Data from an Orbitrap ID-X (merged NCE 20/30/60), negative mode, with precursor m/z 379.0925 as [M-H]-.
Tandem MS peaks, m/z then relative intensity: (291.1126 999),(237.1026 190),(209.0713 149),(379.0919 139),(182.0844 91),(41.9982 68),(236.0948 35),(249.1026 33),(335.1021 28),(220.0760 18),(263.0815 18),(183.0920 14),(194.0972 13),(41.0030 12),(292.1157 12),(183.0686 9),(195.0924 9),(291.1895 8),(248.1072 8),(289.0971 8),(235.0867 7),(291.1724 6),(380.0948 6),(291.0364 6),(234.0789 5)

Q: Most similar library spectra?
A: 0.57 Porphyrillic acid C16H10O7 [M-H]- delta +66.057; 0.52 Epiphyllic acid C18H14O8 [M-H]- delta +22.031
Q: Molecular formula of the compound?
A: C20H16N2O6
Q: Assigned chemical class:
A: Benzenoids > Benzene and substituted derivatives > Biphenyls and derivatives
Q: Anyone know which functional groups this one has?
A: carboxylic acid; amide; benzene ring
Q: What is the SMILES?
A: O=C(O)C=CC(=O)Nc1ccc(-c2ccc(NC(=O)C=CC(=O)O)cc2)cc1
